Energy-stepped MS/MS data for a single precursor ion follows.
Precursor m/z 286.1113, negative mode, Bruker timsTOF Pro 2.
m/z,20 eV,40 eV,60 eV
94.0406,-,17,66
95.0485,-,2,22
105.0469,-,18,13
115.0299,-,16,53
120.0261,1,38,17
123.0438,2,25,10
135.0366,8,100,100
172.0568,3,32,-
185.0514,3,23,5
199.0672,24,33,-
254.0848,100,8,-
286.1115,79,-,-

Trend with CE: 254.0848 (C13H9FN5-) dominant early, 135.0366 (C7H4FN2-) dominant late.
Adduct	[M-H]-
Formula	C14H14FN5O
Smiles	COC1CN(c2cccc(F)c2C#N)CC1c1c[nH]nn1
